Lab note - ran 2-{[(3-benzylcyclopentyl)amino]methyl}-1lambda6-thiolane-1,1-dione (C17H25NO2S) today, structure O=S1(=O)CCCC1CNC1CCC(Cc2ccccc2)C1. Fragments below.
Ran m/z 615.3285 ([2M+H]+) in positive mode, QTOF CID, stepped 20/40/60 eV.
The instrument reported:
91.0553=7(C7H7+) 133.0334=3(C5H9O2S+) 150.0590=25(C5H12NO2S+) 308.1680=100(C17H26NO2S+)
